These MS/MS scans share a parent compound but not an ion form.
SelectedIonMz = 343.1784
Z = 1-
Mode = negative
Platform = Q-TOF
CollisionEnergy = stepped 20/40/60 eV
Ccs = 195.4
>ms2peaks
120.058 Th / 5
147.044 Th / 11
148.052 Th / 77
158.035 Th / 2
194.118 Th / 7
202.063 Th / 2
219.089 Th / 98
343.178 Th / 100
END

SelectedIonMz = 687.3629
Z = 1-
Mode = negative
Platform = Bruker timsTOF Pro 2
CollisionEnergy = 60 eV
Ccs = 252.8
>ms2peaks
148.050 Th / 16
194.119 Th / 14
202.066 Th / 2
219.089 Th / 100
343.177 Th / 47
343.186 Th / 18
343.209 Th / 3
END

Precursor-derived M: 344.1857 from 343.1784 as [M-H]-, 344.1851 from 687.3629 as [2M-H]-.
Question: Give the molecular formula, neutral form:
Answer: C18H24N4O3
Question: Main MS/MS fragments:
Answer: from the [2M-H]- precursor, 343.177 C18H23N4O3-, 219.089 C10H11N4O2-, 194.119 C11H16NO2-, 148.050 C7H6N3O-
Question: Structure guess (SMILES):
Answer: C1CCCC(CC(=O)NC(C)C(=O)Nc2ccc3[nH]c(=O)[nH]c3c2)C1
